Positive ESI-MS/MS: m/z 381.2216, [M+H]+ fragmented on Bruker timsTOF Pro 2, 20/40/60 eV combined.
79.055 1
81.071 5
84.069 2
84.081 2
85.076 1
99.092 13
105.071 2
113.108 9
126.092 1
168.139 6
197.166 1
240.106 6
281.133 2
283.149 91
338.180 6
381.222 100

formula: C20H32N2O3S
smiles: Cc1ccc(C)c(S(=O)(=O)CCN2CCN(C(=O)CCC(C)C)CC2)c1
name: 1-{4-[2-(2,5-dimethylbenzenesulfonyl)ethyl]piperazin-1-yl}-4-methylpentan-1-one
